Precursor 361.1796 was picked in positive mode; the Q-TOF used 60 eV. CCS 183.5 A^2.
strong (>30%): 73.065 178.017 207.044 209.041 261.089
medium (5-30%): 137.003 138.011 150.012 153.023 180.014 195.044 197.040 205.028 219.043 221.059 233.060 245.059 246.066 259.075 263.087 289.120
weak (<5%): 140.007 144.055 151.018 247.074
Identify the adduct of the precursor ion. [M+H]+
Monoisotopic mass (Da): 360.1717
PRECURSOR_FORMULA: C19H26ClN4O+
Main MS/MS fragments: 261.089 C13H14ClN4+, 207.044 C9H8ClN4+, 205.028 C9H6ClN4+, 178.017 C8H5ClN3+, 73.065 C4H9O+
Q: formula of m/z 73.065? C4H9O+
Which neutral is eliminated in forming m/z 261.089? C6H12O
Molecular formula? C19H25ClN4O
What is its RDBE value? 9
Does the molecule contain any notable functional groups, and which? methoxy, benzene ring, pyrrolidine, aryl chloride
What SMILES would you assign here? c1ccc(-c2nnc(N3CCC4(CCC4)C3)n2CC(C)OC)c(Cl)c1
